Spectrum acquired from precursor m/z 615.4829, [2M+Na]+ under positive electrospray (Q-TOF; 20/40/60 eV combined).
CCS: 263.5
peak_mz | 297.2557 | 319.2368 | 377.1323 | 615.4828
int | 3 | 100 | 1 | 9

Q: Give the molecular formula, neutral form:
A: C17H32N2O2
